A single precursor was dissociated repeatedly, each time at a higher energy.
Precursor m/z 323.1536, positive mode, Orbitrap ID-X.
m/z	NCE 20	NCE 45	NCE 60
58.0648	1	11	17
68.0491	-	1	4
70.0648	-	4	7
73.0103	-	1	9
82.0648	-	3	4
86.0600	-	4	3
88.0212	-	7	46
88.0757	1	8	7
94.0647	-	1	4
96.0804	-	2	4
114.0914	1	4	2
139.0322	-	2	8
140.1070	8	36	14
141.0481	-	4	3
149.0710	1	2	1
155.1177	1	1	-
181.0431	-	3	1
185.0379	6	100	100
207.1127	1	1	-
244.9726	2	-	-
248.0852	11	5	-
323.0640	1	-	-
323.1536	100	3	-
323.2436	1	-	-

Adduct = [M+H]+
Fragments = 248.0852 C12H14N3OS+, 140.1070 C8H14NO+, 58.0648 C3H8N+
Formula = C15H22N4O2S
Smiles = CN1CCOC2CCN(C(=O)c3csc(NC4CC4)n3)CC21
